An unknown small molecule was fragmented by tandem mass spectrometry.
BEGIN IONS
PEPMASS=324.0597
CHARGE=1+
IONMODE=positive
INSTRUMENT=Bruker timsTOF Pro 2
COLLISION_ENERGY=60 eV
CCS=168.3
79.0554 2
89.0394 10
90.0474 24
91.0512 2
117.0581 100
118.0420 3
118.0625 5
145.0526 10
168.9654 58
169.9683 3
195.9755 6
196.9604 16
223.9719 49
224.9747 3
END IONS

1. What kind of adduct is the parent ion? [M+H]+
2. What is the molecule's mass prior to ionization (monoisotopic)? 323.0521
3. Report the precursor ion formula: C15H19BrNO2+
4. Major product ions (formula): 223.9719 C9H7BrNO+; 168.9654 C7H6Br+; 117.0581 C8H7N+
5. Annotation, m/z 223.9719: C9H7BrNO+
6. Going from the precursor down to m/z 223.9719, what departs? C6H12O
7. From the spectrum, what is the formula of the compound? C15H18BrNO2
8. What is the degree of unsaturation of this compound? 7
9. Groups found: amide, alcohol, benzene ring, aryl bromide
10. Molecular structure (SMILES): O=C(C1CCCC(O)C1)N1Cc2ccc(Br)cc2C1
